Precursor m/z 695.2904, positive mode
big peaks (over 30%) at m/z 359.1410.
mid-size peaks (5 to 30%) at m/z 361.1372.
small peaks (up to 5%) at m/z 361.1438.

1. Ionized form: [2M+Na]+
2. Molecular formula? C17H24N2O3S
3. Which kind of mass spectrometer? Bruker timsTOF Pro 2
4. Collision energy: 20 eV
5. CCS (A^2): 264.7
